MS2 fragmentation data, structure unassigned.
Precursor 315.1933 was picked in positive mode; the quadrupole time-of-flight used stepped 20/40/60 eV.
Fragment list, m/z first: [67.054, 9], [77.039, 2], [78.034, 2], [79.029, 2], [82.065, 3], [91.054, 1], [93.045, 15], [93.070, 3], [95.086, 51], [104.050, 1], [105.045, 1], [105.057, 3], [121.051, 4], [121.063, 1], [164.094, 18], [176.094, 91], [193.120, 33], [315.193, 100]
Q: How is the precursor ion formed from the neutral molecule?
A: [M+H]+
Q: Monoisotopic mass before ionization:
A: 314.1855
Q: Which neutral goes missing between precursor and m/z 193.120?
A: C8H10O
Q: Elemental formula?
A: C16H22N6O
Q: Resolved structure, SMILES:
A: CN(C)c1ccc2nnc(CNC(=O)C3(C)CC=CCC3)n2n1
